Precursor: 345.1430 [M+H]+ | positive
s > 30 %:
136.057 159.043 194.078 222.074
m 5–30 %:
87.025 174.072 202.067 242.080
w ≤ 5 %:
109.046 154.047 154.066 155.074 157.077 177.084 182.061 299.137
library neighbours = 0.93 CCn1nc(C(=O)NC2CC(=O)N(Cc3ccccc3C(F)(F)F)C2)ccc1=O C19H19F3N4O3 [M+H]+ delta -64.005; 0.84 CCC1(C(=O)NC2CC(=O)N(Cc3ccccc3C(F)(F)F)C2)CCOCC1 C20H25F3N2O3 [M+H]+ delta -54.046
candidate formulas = C11H25FN4O3S2 (+1.5 ppm), C16H19F3N2O3 (+2.8 ppm), C9H25ClN8S2 (+7.3 ppm); 72 CHNOPSFCl formulas within 10 ppm
formula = C16H19F3N2O3
smiles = CC(C)(O)C(=O)NC1CC(=O)N(Cc2ccccc2C(F)(F)F)C1
instrument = Bruker timsTOF Pro 2
collision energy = 40 eV
ccs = 173.2
